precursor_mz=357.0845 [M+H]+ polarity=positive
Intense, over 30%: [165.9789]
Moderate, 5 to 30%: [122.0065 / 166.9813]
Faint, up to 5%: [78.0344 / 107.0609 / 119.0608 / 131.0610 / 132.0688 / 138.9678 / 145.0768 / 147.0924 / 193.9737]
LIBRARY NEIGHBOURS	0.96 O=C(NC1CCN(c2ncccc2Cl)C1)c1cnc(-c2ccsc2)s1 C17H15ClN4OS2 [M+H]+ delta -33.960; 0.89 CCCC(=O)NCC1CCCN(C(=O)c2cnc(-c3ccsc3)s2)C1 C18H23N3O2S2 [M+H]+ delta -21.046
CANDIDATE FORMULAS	C17H16N4OS2 (+1.9 ppm), C13H21FO6S2 (+2.4 ppm), C13H14ClFN6O3 (-7.8 ppm); 134 CHNOPSFCl formulas within 10 ppm
FORMULA	C17H16N4OS2
PRECURSOR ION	C17H17N4OS2+
SMILES	O=C(NC1CCN(c2ccccn2)C1)c1cnc(-c2ccsc2)s1
INSTRUMENT	Bruker timsTOF Pro 2
COLLISION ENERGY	60 eV
CCS	188.3
